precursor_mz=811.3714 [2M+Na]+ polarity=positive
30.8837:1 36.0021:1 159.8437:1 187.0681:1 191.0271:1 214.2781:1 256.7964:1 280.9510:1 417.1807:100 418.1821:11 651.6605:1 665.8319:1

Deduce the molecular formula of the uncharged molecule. C23H26N2O4. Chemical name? 4-(8-hydroxy-2,3,4,5-tetrahydro-1,4-benzoxazepine-4-carbonyl)-1-(2,4,6-trimethylphenyl)pyrrolidin-2-one. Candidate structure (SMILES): C1C(=O)N(c2c(C)cc(C)cc2C)CC1C(=O)N1CCOc2cc(O)ccc2C1. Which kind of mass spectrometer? Bruker timsTOF Pro 2. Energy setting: 60 eV. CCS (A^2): 279.3.
